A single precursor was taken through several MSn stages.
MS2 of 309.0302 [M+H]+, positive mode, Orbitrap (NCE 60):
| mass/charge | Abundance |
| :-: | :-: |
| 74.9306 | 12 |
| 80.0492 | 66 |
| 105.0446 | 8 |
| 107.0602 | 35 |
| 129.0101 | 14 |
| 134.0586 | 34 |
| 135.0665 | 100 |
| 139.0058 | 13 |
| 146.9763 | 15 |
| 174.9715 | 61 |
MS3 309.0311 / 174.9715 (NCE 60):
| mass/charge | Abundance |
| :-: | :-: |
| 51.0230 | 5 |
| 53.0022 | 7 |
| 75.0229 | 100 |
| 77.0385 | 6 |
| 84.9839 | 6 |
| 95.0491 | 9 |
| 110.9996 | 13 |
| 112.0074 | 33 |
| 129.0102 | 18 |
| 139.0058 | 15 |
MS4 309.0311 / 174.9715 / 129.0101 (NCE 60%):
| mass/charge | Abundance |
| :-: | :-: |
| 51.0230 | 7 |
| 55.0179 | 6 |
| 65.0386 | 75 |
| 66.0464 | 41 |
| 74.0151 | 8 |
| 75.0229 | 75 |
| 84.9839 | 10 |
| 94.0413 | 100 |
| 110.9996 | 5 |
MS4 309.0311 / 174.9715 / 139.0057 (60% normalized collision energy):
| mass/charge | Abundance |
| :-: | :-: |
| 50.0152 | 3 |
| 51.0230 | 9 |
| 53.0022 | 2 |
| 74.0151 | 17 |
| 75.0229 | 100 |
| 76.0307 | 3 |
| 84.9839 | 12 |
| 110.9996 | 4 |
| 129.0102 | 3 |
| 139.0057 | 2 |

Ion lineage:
C13H11Cl2N4O+, minus C6H6N4 gives C7H5Cl2O+
What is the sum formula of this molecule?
C13H10Cl2N4O
2D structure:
Oc1c(Cl)cc(Cl)cc1CNc1ccc2n[nH]nc2c1
